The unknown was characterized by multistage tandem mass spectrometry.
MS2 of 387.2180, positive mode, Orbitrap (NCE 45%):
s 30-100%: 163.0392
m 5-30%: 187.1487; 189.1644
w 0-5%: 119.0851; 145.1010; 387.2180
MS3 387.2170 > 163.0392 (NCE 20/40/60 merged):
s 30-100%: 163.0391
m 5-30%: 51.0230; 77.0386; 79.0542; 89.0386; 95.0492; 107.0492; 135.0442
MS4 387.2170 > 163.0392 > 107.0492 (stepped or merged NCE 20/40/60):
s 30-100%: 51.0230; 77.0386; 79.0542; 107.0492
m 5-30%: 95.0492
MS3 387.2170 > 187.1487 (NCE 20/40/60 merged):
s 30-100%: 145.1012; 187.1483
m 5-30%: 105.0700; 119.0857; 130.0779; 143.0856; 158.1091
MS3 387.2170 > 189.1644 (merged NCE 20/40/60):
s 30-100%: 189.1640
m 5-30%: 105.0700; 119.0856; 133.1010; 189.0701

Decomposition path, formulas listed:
C23H31O5+ -(C14H24O2)-> C9H7O3+ -(C2O2)-> C7H7O+
C23H31O5+ -(C9H12O5)-> C14H19+
C23H31O5+ -(C9H10O5)-> C14H21+
Adduct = [M+H-H2O]+
Formula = C23H32O6
Smiles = CC=CC=CC=CC(=O)OC1C=C(CO)C(O)(C(=O)O)C2(C)CCCC(C)(C)C12
Name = Ustusoic acid A
Reported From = Aspergillus ustus
